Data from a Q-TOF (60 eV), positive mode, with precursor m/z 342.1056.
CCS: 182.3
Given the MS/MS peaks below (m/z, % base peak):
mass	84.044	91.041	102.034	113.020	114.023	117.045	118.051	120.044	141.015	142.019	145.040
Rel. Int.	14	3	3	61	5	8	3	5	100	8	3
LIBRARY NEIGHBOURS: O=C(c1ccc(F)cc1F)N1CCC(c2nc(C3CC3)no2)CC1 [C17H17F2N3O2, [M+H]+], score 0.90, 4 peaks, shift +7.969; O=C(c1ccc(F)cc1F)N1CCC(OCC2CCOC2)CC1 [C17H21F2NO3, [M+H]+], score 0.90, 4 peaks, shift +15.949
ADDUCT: [M+H]+
CANDIDATE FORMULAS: C20H17ClFNO (+0.2 ppm), C18H13F2N3O2 (+2.2 ppm), C10H12FN9O4 (-3.8 ppm), C9H20F4N3O2PS (+9.8 ppm); 82 CHNOPSFCl formulas within 10 ppm
FORMULA: C18H13F2N3O2
FRAGMENTS: 141.015 C7H3F2O+; 120.044 C7H6NO+; 113.020 C6H3F2+; 91.041 C6H5N+
GROUPS: amide; benzene ring; pyrimidine; aryl fluoride
NAME: 3,4-difluoro-N-[3-(4-methyl-6-oxo-1,6-dihydropyrimidin-2-yl)phenyl]benzamide
SMILES: Cc1cc(=O)[nH]c(-c2cccc(NC(=O)c3ccc(F)c(F)c3)c2)n1
